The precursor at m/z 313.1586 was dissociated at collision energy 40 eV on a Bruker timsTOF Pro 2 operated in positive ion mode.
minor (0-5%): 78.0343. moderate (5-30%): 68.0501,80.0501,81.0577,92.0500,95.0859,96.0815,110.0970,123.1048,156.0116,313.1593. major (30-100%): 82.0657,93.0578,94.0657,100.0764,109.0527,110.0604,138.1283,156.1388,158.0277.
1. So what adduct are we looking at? [M+H]+
2. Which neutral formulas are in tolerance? C15H24N2O3S (+1.8 ppm), C13H29O4PS (-3.5 ppm), C12H26Cl2N4O (+9.5 ppm); 35 CHNOPSFCl formulas within 10 ppm
3. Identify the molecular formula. C15H24N2O3S
4. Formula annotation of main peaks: 158.0277 C6H8NO2S+, 156.1388 C9H18NO+, 138.1283 C9H16N+, 100.0764 C5H10NO+, 94.0657 C6H8N+, 93.0578 C6H7N+, 92.0500 C6H6N+, 82.0657 C5H8N+
5. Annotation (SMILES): Cc1ccc(S(=O)(=O)N2CCC(C(C)(C)C)C(O)C2)cn1
